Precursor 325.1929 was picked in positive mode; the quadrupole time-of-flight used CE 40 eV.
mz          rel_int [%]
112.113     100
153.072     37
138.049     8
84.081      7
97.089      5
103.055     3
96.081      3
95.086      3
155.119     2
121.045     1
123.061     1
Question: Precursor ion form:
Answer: [M+H]+
Question: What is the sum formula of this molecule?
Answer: C17H25FN2O3
Question: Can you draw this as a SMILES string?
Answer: COc1cc(C(C)NC(=O)N2CCCC2C(C)(C)O)ccc1F
